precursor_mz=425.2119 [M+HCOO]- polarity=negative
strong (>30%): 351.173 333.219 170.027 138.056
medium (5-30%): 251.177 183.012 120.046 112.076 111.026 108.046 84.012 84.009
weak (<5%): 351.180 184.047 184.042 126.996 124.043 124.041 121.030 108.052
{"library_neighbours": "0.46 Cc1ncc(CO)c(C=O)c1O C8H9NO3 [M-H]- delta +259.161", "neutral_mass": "380.2134", "candidate_formulas": "C20H32N2O3S (+0.9 ppm), C19H34ClFO4 (+1.9 ppm), C16H31F2N4O2P (-4.1 ppm), C21H33O4P (+5.4 ppm), C17H34Cl2N4O (+7.2 ppm); 51 CHNOPSFCl formulas within 10 ppm", "formula": "C20H32N2O3S", "precursor_ion": "C21H33N2O5S-", "fragments": "333.219 C19H29N2O3-, 170.027 C7H8NO2S-, 138.056 C7H8NO2-, 108.046 C6H6NO-, 84.009 C3H2NO2-", "name": "2-{6,8-dioxo-2-thia-7-azaspiro[4.4]nonan-7-yl}-N-[4-(2-methylbutan-2-yl)cyclohexyl]acetamide", "smiles": "CCC(C)(C)C1CCC(NC(=O)CN2C(=O)CC3(CCSC3)C2=O)CC1", "instrument": "Bruker timsTOF Pro 2", "collision_energy": "60 eV", "ccs": "208.6"}
